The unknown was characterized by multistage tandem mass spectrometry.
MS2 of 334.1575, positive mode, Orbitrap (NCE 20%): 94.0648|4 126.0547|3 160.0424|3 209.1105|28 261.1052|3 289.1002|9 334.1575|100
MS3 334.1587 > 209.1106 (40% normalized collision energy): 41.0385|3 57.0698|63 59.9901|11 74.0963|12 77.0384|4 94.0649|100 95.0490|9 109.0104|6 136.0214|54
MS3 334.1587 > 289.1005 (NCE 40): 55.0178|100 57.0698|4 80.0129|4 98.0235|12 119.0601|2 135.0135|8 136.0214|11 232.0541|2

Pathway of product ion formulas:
C17H24N3O2S+ -(C6H7NO2)-> C11H17N2S+
C17H24N3O2S+ -(C2H7N)-> C15H17N2O2S+
What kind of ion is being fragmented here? [M+H]+
Top-ranked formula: C17H23N3O2S
Can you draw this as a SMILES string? CCCCN1C(=O)C(CC(=O)NCC)SC1=Nc1ccccc1
